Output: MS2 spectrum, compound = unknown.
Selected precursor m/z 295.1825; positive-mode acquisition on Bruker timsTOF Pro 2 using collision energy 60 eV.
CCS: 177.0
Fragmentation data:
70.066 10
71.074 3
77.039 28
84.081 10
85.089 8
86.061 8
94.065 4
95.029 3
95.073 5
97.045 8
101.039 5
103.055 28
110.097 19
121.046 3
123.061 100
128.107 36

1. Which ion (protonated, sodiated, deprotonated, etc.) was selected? [M+H]+
2. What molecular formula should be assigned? C16H23FN2O2
3. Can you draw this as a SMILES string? Cc1cc(CNC(=O)CN2CC(C)OC(C)C2)ccc1F
